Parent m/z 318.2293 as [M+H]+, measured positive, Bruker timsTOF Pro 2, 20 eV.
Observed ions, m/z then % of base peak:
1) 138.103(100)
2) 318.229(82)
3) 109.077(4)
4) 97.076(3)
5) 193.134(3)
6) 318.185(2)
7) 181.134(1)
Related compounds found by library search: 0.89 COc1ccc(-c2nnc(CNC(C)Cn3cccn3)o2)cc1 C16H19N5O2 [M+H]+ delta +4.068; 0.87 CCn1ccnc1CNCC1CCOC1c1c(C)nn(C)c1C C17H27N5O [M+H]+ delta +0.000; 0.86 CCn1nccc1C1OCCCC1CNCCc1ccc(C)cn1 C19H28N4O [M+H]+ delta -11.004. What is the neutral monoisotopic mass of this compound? 317.2216. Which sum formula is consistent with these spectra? C17H27N5O. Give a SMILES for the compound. CCn1nccc1C1OCCCC1CNCCc1cn(C)cn1.
